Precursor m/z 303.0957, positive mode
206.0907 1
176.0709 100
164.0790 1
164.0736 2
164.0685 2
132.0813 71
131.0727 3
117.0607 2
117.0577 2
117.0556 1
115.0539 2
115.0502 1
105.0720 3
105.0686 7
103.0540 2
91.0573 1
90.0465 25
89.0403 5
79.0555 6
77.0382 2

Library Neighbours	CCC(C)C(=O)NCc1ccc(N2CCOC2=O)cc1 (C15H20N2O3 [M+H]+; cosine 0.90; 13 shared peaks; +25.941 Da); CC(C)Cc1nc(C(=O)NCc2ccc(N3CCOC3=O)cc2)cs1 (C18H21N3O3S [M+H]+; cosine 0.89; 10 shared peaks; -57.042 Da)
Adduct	[M+H]+
Formula	C13H13F3N2O3
Fragments	176.0709 C10H10NO2+; 132.0813 C9H10N+; 90.0465 C7H6+
Smiles	O=C(CC(F)(F)F)NCc1ccc(N2CCOC2=O)cc1
Instrument	Bruker timsTOF Pro 2
Collision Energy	stepped 20/40/60 eV
Ccs	165.0
